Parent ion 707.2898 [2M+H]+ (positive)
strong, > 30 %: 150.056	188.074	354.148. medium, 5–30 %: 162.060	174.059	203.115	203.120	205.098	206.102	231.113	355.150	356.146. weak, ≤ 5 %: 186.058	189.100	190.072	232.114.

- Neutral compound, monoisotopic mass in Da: 353.1409
- Which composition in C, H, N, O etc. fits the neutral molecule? C16H23N3O4S
- Elucidated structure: CCc1cc(C(=O)NC2C3CC2N(CCS(C)(=O)=O)C3)cc(=O)[nH]1
- Instrument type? Bruker timsTOF Pro 2
- Collision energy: 60 eV
- CCS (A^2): 260.6
